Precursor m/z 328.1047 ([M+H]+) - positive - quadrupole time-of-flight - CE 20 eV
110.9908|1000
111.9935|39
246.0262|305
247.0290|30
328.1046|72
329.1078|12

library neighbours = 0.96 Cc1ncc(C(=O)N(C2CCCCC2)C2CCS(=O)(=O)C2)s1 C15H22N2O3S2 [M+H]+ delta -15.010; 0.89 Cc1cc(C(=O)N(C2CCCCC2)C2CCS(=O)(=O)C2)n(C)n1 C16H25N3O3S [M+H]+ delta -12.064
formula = C15H21NO3S2
fragments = 246.0262 C9H12NO3S2+, 110.9908 C5H3OS+
smiles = O=C(c1ccsc1)N(C1CCCCC1)C1CCS(=O)(=O)C1
